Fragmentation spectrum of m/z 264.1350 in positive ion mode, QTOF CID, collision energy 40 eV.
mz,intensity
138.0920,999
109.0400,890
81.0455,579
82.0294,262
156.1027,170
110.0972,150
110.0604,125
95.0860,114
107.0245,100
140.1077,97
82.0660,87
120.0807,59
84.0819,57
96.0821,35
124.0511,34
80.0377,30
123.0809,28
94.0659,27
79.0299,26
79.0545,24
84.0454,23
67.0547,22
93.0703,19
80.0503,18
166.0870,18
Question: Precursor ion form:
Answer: [M+H]+
Question: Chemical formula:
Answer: C13H17N3O3
Question: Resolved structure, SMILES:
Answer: C1CCCC(CCC(=O)O)N1C(=O)c1ccnnc1
